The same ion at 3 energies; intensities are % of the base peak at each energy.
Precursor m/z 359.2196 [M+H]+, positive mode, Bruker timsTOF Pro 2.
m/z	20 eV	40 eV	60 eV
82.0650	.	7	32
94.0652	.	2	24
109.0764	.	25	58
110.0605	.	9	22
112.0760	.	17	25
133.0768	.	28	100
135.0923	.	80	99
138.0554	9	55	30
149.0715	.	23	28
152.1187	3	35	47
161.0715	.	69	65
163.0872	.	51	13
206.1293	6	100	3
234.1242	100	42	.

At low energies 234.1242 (C12H16N3O2+) dominates the spectrum; 133.0768 (C8H9N2+) does so at high energies.
{"fragments": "234.1242 C12H16N3O2+; 206.1293 C11H16N3O+; 163.0872 C9H11N2O+; 161.0715 C9H9N2O+; 152.1187 C8H14N3+; 149.0715 C8H9N2O+; 138.0554 C7H8NO2+; 135.0923 C8H11N2+", "formula": "C18H26N6O2", "smiles": "CCN1C(=O)CC(C(=O)N(C)CCn2cccn2)C1c1cnn(C)c1C"}
